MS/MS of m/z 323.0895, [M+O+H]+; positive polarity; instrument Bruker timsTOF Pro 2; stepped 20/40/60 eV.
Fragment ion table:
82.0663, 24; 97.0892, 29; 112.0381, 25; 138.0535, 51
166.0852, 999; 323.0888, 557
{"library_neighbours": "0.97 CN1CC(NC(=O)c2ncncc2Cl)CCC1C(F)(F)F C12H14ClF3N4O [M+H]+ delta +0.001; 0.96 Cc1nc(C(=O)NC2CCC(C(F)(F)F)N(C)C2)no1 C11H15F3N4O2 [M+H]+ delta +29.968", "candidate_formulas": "C20H15FS (-1.8 ppm), C11H18N2O6S (-4.1 ppm), C11H15F5O4 (-5.7 ppm), C10H8F2N10 (-9.3 ppm), C10H18F3O5P (+9.5 ppm); 66 CHNOPSFCl formulas within 10 ppm", "formula": "C11H18N2O6S", "fragments": "166.0852 C9H12NO2+; 138.0535 C7H8NO2+", "rdbe": "4", "smiles": "C1C(C(=O)O)OCCN1C(=O)C1CCCN1S(C)(=O)=O"}
